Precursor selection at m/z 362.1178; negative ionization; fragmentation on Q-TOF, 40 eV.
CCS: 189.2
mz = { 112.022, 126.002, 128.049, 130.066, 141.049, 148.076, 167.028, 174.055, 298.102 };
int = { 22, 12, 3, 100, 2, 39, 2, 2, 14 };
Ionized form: [M+HCOO]-
Possible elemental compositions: C16H19N3O2S (-0.6 ppm), C14H13F2N7 (-1.4 ppm), C10H24ClN3O4S (+6.3 ppm), C10H21F2N3O4S (-7.8 ppm), C8H20FN5O5S (+8.4 ppm); 49 CHNOPSFCl formulas within 10 ppm
Assigned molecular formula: C16H19N3O2S
Connectivity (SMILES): Cc1nc(C)c(CNC(=O)NC2c3ccccc3CC2O)s1
